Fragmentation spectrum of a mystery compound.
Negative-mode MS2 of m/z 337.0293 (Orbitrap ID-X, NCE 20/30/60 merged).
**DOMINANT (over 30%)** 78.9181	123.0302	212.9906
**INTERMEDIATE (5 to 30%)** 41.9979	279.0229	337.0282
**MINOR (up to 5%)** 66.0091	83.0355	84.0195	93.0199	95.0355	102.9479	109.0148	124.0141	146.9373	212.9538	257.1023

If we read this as [M-H]-, the neutral should be 337.0293 + 1.0073 = 338.0366 Da.
Allowing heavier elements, C13H15BrN4O2 fits at -3.7 ppm (RDBE 8).
Main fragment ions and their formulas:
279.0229 C11H12BrN4-, loss of C2H2O2
123.0302 C4H3N4O-, loss of C9H11BrO
93.0199 C3HN4-, loss of C10H13BrO2
78.9181 Br-, loss of C13H14N4O2; bromide
41.9979 CNO-, loss of C12H14BrN3O; cyanate
Q: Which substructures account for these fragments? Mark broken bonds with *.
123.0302 *CC(=O)Nc1ncn[nH]1
It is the C13H15BrN4O2 compound drawn as CC(C)c1ccc(OCC(=O)Nc2ncn[nH]2)c(Br)c1.
